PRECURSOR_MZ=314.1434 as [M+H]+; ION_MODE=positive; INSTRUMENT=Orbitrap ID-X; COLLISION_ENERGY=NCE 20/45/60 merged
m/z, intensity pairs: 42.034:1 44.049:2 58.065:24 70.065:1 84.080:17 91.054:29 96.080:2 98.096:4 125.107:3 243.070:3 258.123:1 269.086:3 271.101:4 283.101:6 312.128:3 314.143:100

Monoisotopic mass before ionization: 313.1361. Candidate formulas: C16H19N5S (0.0 ppm), C12H24FNO5S (+0.6 ppm), C17H25Cl2N (-0.9 ppm), C13H17F2N5O2 (+3.5 ppm), C13H25F2NOS2 (+5.0 ppm); 17 CHNOPSFCl formulas within 5 ppm. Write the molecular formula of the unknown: C16H19N5S. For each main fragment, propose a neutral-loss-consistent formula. 283.101 C15H15N4S+; 271.101 C14H15N4S+; 91.054 C7H7+; 84.080 C5H10N+; 58.065 C3H8N+. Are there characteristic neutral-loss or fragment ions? 91.054 = benzyl/tropylium; 84.080 = tetrahydropyridinium (piperidine type). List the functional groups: tertiary amine; benzene ring; piperidine. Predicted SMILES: CN1CCCC(c2nnc3sc(Cc4ccccc4)nn23)C1.
